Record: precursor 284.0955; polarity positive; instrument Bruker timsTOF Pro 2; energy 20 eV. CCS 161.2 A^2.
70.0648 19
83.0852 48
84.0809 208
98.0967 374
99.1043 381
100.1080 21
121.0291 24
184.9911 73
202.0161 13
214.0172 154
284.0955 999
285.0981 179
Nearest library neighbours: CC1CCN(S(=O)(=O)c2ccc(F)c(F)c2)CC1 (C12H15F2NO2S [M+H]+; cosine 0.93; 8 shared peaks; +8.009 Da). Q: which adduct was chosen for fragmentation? [M+H]+. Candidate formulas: C13H17NO4S (+1.4 ppm), C11H19F2NOS2 (+2.2 ppm), C14H10FN5O (+4.5 ppm); 27 CHNOPSFCl formulas within 10 ppm. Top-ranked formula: C13H17NO4S. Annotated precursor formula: C13H18NO4S+. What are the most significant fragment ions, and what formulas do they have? 214.0172 C8H8NO4S+, 184.9911 C7H5O4S+, 99.1043 C6H13N+, 98.0967 C6H12N+, 84.0809 C5H10N+. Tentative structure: CC1CCCN(S(=O)(=O)c2cccc(C(=O)O)c2)C1. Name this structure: 3-[(3-methylpiperidin-1-yl)sulfonyl]benzoic acid.
